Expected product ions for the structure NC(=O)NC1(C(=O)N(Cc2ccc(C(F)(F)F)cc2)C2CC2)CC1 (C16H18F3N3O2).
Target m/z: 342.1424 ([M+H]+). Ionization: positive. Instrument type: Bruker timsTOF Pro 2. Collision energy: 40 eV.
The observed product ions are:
s [30-100%]:
99.0559 [C4H7N2O+] 159.0422 [C8H6F3+]
m [5-30%]:
127.0510 [C5H7N2O2+] 216.1007
w [0-5%]:
82.0293 [C4H4NO+]
CCS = 248.9
